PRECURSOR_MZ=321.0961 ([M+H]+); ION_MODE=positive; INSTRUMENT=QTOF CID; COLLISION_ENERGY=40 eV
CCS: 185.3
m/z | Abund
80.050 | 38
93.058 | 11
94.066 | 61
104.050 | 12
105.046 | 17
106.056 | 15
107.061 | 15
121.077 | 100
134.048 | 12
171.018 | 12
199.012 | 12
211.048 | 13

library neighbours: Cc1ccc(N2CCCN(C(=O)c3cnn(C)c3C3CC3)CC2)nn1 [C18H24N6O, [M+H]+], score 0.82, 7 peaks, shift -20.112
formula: C15H11F3N4O
fragments: 211.048 C10H6F3N2+, 107.061 C6H7N2+, 94.066 C6H8N+
rdbe: 11
groups: benzene ring; pyrazole; aryl fluoride
smiles: Cn1cc(C2CC2c2nc(-c3cc(F)c(F)c(F)c3)no2)cn1
